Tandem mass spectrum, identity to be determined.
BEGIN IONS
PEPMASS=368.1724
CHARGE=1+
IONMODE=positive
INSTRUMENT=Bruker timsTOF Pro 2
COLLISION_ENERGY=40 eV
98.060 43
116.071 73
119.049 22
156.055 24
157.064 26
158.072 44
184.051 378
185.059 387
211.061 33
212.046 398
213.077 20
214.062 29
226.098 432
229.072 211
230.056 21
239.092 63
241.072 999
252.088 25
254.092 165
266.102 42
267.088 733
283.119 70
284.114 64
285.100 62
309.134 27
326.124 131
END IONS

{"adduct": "[M+H]+", "precursor_ion": "C19H22N5O3+", "formula": "C19H21N5O3", "rdbe": "12", "smiles": "CC(=O)NC1CN(C(=O)c2cc(-c3ccco3)nc3c2cnn3C(C)C)C1"}
